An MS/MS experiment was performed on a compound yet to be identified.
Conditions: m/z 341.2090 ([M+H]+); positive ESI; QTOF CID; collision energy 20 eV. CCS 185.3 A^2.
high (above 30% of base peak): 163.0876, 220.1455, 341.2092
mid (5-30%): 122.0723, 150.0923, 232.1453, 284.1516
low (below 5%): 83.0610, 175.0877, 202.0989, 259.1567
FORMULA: C18H24N6O
SMILES: Cc1cc(NCC2CCC(=O)N(C3CC3)C2c2nccn2C)ncn1
